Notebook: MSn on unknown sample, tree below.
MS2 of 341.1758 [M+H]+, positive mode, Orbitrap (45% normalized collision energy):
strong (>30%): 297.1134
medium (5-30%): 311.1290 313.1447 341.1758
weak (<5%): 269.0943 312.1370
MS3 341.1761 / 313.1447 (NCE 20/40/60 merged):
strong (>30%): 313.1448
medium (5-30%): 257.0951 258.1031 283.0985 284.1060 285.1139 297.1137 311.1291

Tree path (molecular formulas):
C22H21N4+, minus C2H4 gives C20H17N4+
formula	C22H20N4
smiles	c1(-c2cc(N(CC)CC)n3c(nc4ccccc43)c2C#N)ccccc1
